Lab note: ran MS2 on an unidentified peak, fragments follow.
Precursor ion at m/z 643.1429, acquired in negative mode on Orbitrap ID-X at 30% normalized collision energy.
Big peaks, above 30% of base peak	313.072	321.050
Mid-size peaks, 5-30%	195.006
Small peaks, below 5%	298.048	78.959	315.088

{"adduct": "[M+Cl]-", "formula": "C28H32O15", "class": "Phenylpropanoids and polyketides / Isoflavonoids", "name": "Kakkalide", "smiles": "C1OC(OCC2OC(Oc3cc4occ(-c5ccc(OC)cc5)c(=O)c4c(O)c3OC)C(O)C(O)C2O)C(O)C(O)C1O"}
